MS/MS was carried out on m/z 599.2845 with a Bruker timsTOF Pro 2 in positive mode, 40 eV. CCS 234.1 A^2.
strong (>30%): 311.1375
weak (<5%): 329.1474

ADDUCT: [2M+Na]+
FORMULA: C16H20N2O3
RDBE: 8
